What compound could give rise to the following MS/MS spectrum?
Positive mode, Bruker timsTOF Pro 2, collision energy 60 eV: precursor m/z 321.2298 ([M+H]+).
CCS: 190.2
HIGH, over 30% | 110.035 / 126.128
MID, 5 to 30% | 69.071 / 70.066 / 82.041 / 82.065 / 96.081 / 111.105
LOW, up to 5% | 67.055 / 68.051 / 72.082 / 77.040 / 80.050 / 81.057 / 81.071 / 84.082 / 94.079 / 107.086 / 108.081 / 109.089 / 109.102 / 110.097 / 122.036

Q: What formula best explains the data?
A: C17H28N4O2
Q: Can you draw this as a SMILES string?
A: CC(C1CC1)n1cc(NC(=O)N2CC(C)(C)OC(C)(C)C2)cn1
